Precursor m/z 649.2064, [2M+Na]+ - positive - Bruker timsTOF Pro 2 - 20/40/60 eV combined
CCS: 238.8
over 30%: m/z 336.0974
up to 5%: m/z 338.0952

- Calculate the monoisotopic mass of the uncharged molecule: 313.1081
- Formula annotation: C15H20ClNO4
